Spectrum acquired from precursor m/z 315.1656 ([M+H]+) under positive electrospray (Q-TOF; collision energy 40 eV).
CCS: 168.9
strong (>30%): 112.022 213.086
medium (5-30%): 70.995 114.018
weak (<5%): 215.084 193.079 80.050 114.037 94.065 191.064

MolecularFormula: C14H23FN4OS. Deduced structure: CNC(=O)CN(C)CC1CC(F)CN1Cc1csc(C)n1.
